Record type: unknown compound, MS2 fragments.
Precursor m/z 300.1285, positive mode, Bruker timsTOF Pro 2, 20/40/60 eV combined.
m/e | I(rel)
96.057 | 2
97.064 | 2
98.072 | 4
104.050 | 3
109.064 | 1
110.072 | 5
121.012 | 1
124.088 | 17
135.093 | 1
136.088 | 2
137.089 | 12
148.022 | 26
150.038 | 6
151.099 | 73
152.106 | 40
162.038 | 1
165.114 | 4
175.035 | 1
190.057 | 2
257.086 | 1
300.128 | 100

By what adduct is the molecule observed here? [M+H]+
Can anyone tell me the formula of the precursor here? C15H18N5S+
Determine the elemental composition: C15H17N5S
double_bond_equivalents: 10
Does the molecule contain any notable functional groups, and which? tertiary amine; benzene ring; thiazole
Structural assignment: CCc1nnc2n1CCN(Cc1nc3ccccc3s1)C2
What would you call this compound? 2-({3-ethyl-5H,6H,7H,8H-[1,2,4]triazolo[4,3-a]pyrazin-7-yl}methyl)-1,3-benzothiazole
